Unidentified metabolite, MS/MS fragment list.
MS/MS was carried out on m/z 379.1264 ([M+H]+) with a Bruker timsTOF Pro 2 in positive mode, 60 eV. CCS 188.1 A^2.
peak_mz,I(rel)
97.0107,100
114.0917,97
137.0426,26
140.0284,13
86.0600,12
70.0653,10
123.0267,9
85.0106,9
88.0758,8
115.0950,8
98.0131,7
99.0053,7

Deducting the [M+H]+ adduct from the precursor gives 379.1264 - 1.0073 = 378.1191 Da.
At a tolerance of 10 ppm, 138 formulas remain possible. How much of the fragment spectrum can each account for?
C14H23FN4O3S2 -1.2 ppm, 95%
C11H21F3N4O5S +1.7 ppm, 84%
C12H17F3N8OS -1.8 ppm, 95%
C17H22N4O2S2 +1.9 ppm, 95%
C14H20F6N2OS -2.5 ppm, 95%
Coverage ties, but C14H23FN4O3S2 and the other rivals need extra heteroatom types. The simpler C17H22N4O2S2 is right (+1.9 ppm; RDBE 9).
Subformula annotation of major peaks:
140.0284 C5H6N3S+, loss of C12H17NO2S
114.0917 C6H12NO+, loss of C11H11N3OS2
97.0107 C5H5S+, loss of C12H18N4O2S
88.0758 C4H10NO+, loss of C13H13N3OS2
86.0600 C4H8NO+, loss of C13H15N3OS2
85.0106 C4H5S+, loss of C13H18N4O2S
70.0653 C4H8N+, loss of C13H15N3O2S2
Matched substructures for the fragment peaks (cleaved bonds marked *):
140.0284 *Sc1nnc(*)n1C1CC1
97.0107 *Cc1cccs1
88.0758 *N1CCOCC1
86.0600 *N1CCOCC1
Answer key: 2-({4-cyclopropyl-5-[(thiophen-2-yl)methyl]-4H-1,2,4-triazol-3-yl}sulfanyl)-1-(morpholin-4-yl)propan-1-one (C17H22N4O2S2); SMILES CC(Sc1nnc(Cc2cccs2)n1C1CC1)C(=O)N1CCOCC1
